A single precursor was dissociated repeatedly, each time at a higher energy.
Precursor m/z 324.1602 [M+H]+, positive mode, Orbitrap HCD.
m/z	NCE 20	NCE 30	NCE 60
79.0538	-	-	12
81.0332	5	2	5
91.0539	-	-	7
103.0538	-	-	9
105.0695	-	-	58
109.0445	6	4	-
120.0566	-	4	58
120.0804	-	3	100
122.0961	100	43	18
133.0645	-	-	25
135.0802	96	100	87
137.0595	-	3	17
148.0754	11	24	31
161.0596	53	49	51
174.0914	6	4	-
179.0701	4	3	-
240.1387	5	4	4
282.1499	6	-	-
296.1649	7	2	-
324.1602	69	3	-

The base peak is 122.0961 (C8H12N+) when the collision energy is low and 120.0804 (C8H10N+) when it is high.
Question: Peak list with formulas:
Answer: 161.0596 C10H9O2+, 148.0754 C9H10NO+, 135.0802 C9H11O+, 133.0645 C9H9O+, 122.0961 C8H12N+, 120.0804 C8H10N+, 120.0566 C8H8O+, 105.0695 C8H9+
Question: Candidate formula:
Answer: C20H21NO3
Question: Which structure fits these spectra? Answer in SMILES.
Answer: COc1ccc(C2CC(=O)N(c3ccc(C)cc3C)C(=O)C2)cc1
